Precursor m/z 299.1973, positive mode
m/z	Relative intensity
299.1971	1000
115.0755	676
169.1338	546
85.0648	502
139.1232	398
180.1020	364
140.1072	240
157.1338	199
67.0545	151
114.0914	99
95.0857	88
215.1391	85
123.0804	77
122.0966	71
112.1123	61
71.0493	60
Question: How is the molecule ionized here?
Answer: [M+H]+
Question: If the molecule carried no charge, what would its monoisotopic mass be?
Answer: 298.1893
Question: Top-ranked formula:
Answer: C15H26N2O4
Question: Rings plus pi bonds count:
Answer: 4
Question: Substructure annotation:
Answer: amide, piperidine
Question: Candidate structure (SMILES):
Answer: O1CCCC1COCC(=O)N1C(C)CCC(C(N)=O)C1C
Question: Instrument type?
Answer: Bruker timsTOF Pro 2
Question: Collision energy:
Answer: 20/40/60 eV combined
Question: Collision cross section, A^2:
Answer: 172.2
